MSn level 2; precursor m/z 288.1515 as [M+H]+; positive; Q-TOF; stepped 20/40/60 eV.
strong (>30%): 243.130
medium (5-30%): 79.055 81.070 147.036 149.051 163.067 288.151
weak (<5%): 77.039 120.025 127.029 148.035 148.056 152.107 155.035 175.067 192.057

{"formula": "C16H18FN3O", "groups": "amide; aniline nitrogen; nitrile; benzene ring; pyrrolidine; aryl fluoride", "smiles": "N#Cc1c(F)cccc1N1C(C(N)=O)CC2CCCCC21"}
